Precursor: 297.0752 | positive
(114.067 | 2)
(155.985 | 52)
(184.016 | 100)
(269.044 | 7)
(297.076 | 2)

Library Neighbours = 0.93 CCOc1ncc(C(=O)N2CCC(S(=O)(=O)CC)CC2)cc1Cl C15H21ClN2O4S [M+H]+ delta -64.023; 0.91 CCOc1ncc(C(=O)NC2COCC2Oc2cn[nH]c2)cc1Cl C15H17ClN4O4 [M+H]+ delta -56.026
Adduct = [M+H]+
Formula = C12H13ClN4O3
Precursor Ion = C12H14ClN4O3+
Groups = amide; pyridine; aryl chloride
Smiles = CCOc1ncc(C(=O)NCc2noc(C)n2)cc1Cl
Name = 5-chloro-6-ethoxy-N-[(5-methyl-1,2,4-oxadiazol-3-yl)methyl]pyridine-3-carboxamide
Instrument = Bruker timsTOF Pro 2
Collision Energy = 20 eV
Ccs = 170.3
